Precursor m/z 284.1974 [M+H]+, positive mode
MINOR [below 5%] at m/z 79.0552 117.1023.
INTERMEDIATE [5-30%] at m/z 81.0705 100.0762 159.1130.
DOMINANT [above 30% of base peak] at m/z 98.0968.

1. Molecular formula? C14H25N3O3
2. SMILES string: CC(=O)NCC1CN(C(=O)C2(N)CCCCC2)CCO1
3. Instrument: Bruker timsTOF Pro 2
4. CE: 40 eV
5. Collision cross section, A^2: 161.6
